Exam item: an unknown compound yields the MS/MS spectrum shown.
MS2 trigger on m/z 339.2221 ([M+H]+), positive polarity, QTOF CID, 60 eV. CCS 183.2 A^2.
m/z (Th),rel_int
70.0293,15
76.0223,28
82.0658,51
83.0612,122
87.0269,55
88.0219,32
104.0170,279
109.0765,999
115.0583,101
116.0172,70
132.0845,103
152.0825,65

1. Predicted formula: C17H30N4OS
2. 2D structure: Cc1nn(C(C)(C)C)cc1C(C)NC(=O)N1CCSCCC1C
3. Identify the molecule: N-[1-(1-tert-butyl-3-methyl-1H-pyrazol-4-yl)ethyl]-5-methyl-1,4-thiazepane-4-carboxamide
